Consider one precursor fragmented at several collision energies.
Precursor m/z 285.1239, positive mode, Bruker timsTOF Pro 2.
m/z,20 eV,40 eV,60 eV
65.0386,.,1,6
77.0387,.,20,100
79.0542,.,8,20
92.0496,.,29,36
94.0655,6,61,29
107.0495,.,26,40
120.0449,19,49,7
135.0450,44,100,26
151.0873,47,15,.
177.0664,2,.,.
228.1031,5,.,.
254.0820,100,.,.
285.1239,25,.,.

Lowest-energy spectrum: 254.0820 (C15H12NO3+) on top. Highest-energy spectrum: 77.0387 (C6H5+) on top.
adduct	[M+H]+
formula	C16H16N2O3
smiles	CNC(=O)c1cccc(NC(=O)c2cc(C)ccc2O)c1
